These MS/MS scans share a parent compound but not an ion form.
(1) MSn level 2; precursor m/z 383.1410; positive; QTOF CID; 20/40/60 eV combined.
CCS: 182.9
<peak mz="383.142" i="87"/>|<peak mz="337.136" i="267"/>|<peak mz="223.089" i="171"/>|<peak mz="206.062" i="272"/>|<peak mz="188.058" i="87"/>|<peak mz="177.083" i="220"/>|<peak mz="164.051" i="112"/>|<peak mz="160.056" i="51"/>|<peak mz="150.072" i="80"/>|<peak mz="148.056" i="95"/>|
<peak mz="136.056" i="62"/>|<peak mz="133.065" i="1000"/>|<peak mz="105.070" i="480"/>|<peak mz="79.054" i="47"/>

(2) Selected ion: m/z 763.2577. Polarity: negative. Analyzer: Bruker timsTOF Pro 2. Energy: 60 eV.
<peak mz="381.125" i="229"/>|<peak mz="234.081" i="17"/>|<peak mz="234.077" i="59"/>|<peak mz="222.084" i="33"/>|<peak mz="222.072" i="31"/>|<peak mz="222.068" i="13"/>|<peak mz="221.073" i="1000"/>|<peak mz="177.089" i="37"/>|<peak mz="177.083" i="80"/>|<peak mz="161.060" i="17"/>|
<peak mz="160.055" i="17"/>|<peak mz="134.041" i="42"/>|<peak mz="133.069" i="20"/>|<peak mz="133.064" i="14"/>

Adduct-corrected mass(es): 382.1337 from 383.1410 as [M+H]+, 382.1325 from 763.2577 as [2M-H]-.
{"formula": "C21H19FN2O4", "fragments": "from the [M+H]+ precursor, 337.136 C20H18FN2O2+; 223.089 C11H12FN2O2+; 206.062 C11H9FNO2+; 177.083 C10H10FN2+; 105.070 C8H9+", "smiles": "O=C(O)C(Cc1c[nH]c2cc(F)ccc12)NC(=O)C1CCOc2ccccc21", "name": "2-[(3,4-dihydro-2H-1-benzopyran-4-yl)formamido]-3-(6-fluoro-1H-indol-3-yl)propanoic acid"}
